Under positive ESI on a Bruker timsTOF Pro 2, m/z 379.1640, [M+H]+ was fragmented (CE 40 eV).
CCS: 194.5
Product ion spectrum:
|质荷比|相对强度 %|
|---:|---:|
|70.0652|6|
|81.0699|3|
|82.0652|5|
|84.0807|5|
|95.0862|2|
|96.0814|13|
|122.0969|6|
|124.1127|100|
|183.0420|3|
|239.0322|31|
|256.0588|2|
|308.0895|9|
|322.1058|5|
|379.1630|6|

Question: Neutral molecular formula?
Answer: C20H21F3N2O2
Question: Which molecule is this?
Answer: N-(1-cyclopropylpiperidin-4-yl)-5-[3-(trifluoromethyl)phenyl]furan-2-carboxamide
Question: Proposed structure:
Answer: O=C(NC1CCN(C2CC2)CC1)c1ccc(-c2cccc(C(F)(F)F)c2)o1
